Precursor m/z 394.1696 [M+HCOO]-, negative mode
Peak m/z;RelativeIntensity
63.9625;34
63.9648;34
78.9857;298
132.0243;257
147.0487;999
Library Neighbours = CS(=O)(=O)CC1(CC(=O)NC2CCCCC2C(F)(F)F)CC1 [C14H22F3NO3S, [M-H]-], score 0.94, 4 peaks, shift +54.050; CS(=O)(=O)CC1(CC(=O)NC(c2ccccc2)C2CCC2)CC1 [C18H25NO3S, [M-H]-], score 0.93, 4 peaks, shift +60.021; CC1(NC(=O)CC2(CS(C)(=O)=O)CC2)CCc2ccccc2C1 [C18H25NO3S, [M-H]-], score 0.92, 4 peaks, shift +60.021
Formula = C19H27NO3S
Fragments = 147.0487 C6H11O2S-; 132.0243 C5H8O2S-; 78.9857 CH3O2S-; 63.9625 O2S-
Smiles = CS(=O)(=O)CC1(CC(=O)NCC2(Cc3ccccc3)CCC2)CC1
Name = N-[(1-benzylcyclobutyl)methyl]-2-[1-(methanesulfonylmethyl)cyclopropyl]acetamide
Instrument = Bruker timsTOF Pro 2
Collision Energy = 40 eV
Ccs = 195.2
